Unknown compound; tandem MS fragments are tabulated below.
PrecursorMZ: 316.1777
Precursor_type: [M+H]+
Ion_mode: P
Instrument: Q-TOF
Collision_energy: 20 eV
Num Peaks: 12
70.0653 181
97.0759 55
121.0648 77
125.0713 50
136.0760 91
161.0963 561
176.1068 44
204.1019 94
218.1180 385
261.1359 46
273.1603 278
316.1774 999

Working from [M+H]+: M = 316.1777 - 1.0073 = 315.1704 Da.
Elemental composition C16H21N5O2 (+2.9 ppm, RDBE 9), picked from 24 formulas within 10 ppm.
With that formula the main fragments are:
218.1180 C13H16NO2+, loss of C3H6N4
204.1019 C12H14NO2+, loss of C4H8N4
176.1068 C11H14NO+, loss of C5H8N4O
161.0963 C11H13O+, loss of C5H9N5O
136.0760 C8H10NO+, loss of C8H12N4O
121.0648 C8H9O+, loss of C8H13N5O
70.0653 C4H8N+, loss of C12H14N4O2; pyrrolinium (proline/pyrrolidine immonium)
All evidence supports C16H21N5O2 with the connectivity CCc1nnnn1CC(=O)N1CCCC1c1ccc(OC)cc1.
Stereochemistry: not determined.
